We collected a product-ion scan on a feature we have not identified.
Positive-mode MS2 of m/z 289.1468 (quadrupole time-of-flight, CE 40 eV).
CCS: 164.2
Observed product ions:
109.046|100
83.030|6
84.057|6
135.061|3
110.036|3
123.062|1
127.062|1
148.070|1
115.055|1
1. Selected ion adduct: [M+H]+
2. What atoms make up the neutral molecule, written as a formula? C15H17FN4O
3. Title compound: N-{[1-(3-fluorophenyl)cyclobutyl]methyl}-1-methyl-1H-1,2,4-triazole-5-carboxamide
4. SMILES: Cn1ncnc1C(=O)NCC1(c2cccc(F)c2)CCC1
